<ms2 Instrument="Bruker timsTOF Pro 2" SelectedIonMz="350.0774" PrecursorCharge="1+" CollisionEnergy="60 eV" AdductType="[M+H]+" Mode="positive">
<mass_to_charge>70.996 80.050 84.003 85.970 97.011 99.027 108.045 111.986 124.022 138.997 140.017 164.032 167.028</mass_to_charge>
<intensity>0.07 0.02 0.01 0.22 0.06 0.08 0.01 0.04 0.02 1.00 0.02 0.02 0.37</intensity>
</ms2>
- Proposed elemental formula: C16H13F2N3O2S
- Which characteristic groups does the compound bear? amide, benzene ring, thiazole, aryl fluoride
- Connectivity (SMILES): O=C(Nc1nc(C2CC2)cs1)C(=O)N1CCc2c(F)cc(F)cc21
- Identity: N-(4-cyclopropyl-1,3-thiazol-2-yl)-2-(4,6-difluoro-2,3-dihydro-1H-indol-1-yl)-2-oxoacetamide
